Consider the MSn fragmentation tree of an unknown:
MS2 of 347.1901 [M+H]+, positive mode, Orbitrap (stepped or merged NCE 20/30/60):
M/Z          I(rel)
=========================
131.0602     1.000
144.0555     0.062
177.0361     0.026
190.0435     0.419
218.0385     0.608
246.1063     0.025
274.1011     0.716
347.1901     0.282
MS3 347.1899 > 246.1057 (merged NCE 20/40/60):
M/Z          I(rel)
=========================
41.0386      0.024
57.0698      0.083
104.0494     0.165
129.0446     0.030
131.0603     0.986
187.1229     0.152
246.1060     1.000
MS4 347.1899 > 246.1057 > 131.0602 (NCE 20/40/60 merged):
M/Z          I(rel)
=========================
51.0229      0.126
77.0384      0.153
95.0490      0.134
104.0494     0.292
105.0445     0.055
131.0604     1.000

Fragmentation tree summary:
C18H27N4OS+ -(C5H11NO)-> C13H16N3S+ -(C5H9NS)-> C8H7N2+
FORMULA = C18H26N4OS
SMILES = CCCCNc1nc(SCC(=O)NC(C)CC)nc2ccccc12
